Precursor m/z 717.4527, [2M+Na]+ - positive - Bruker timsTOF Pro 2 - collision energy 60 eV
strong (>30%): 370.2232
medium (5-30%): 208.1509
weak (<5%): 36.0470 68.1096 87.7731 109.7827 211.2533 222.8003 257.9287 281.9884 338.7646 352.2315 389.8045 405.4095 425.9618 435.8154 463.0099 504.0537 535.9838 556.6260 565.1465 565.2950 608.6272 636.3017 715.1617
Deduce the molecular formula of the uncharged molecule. C18H29N5O2. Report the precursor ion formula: C36H58N10NaO4+. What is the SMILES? O=C(Nc1cnn(CC2CC2)c1)N1CCCC(CN2CCOCC2)C1. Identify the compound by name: (3S)-N-[1-(cyclopropylmethyl)-1H-pyrazol-4-yl]-3-[(morpholin-4-yl)methyl]piperidine-1-carboxamide.
